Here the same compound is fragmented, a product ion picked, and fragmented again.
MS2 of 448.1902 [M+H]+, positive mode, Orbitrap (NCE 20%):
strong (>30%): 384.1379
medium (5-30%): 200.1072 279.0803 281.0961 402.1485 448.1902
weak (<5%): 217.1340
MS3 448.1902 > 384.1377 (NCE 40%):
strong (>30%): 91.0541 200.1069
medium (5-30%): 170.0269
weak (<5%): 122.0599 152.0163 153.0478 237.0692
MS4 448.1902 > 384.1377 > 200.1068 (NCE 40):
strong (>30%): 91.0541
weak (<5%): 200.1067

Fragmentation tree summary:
C22H30N3O5S+ -(C2H8O2)-> C20H22N3O3S+ -(C7H8N2O2S)-> C13H14NO+
{"formula": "C22H29N3O5S", "name": "ETHYL 4-{[4-(BENZYLCARBAMOYL)PIPERIDIN-1-YL]SULFONYL}-2,5-DIMETHYL-1H-PYRROLE-3-CARBOXYLATE", "smiles": "CCOC(=O)c1c(C)[nH]c(C)c1S(=O)(=O)N1CCC(C(=O)NCc2ccccc2)CC1"}
